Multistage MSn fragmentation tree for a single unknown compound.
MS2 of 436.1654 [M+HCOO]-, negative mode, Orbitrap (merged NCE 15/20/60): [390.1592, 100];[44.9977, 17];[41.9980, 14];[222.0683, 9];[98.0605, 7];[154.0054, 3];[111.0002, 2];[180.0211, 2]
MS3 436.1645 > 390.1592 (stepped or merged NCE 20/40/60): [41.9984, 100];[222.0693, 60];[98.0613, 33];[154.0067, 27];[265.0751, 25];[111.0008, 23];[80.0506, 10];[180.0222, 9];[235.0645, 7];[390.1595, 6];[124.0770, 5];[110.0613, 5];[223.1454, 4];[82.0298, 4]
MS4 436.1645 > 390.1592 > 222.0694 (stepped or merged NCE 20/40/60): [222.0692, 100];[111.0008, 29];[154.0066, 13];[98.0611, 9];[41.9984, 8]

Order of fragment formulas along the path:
C21H27ClN3O5- -(CH2O2)-> C20H25ClN3O3- -(C8H12N2O2)-> C12H13ClNO-
1. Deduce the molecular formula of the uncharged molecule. C20H26ClN3O3
2. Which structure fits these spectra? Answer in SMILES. CC(C)N1CC(NC(=O)C2CCCN(C(=O)c3ccc(Cl)cc3)C2)CC1=O
